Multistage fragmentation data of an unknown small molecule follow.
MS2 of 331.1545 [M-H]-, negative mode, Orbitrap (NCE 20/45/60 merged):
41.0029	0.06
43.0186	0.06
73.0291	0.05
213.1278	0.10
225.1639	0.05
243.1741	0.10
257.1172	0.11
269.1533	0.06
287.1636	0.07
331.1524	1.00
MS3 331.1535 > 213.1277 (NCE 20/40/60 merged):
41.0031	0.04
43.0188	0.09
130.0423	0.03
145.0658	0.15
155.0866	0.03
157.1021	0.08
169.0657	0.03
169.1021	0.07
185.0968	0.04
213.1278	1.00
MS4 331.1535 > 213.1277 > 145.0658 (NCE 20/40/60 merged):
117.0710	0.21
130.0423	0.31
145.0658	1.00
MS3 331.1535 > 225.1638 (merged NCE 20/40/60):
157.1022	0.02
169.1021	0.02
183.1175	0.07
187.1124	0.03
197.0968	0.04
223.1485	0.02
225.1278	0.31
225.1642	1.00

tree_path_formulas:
C19H23O5- -(C4H6O4)-> C15H17O- -(C5H8)-> C10H9O-
C19H23O5- -(C2H2O5)-> C17H21-
Formula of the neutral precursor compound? C19H24O5
Canonical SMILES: C=C1CC23CC1CCC2C12CCC(O)C(C)(C(=O)O1)C2C3C(=O)O
Name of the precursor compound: Gibberellin A4
